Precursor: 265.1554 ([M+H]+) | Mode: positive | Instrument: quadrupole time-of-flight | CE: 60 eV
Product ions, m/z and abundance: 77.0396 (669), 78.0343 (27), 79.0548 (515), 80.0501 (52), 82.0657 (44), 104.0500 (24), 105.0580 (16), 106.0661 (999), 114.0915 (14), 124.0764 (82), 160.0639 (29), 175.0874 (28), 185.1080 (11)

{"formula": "C14H20N2O3", "smiles": "O(C)C1CC(CO)N(C(=O)c2cc(CC)ccn2)C1"}
